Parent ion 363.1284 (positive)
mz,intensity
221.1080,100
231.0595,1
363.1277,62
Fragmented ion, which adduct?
[M+H]+
Candidate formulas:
C20H24ClO2P (+2.4 ppm), C20H18N4OS (+2.7 ppm), C13H27FO6S2 (-6.0 ppm), C17H24F2O2S2 (+7.0 ppm); 106 CHNOPSFCl formulas within 10 ppm
Top-ranked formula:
C20H18N4OS
Determine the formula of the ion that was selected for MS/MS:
C20H19N4OS+
Assigned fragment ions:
221.1080 C15H13N2+
What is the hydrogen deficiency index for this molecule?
14
Compound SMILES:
Cc1nc(C(=O)NC(c2ccccc2)c2nc3ccccc3n2C)cs1
Instrument:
Bruker timsTOF Pro 2
Which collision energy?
20 eV
Collision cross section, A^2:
189.2
